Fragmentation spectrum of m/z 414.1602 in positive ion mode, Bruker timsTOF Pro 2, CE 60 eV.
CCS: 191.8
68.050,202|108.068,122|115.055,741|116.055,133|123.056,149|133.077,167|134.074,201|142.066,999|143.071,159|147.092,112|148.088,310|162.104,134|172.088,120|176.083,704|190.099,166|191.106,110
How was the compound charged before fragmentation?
[M+H]+
Which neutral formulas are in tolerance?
C20H23N5O3S (+1.8 ppm), C15H24ClN9OS (+3.9 ppm), C15H21F2N9OS (-6.9 ppm); 137 CHNOPSFCl formulas within 10 ppm
So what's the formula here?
C20H23N5O3S
Proposed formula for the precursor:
C20H24N5O3S+
functional_groups:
amide, sulfonamide, benzene ring, pyridine, piperidine, pyrazole
Translate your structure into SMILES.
Cc1cnc2c(S(=O)(=O)N3CCCC(c4nn(C)cc4C(N)=O)C3)cccc2c1
